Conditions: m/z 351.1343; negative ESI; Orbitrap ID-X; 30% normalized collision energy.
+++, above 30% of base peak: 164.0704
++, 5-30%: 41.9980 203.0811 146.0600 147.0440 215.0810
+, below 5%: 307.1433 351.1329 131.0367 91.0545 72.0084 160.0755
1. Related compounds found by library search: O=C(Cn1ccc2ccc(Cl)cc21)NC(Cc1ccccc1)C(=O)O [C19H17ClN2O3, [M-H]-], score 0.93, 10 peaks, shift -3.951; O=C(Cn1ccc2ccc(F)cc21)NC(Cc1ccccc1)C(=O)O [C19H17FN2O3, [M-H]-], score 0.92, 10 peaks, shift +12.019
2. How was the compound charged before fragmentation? [M-H]-
3. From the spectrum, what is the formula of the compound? C20H20N2O4
4. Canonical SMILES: COc1ccc2c(ccn2CC(=O)NC(Cc2ccccc2)C(=O)O)c1
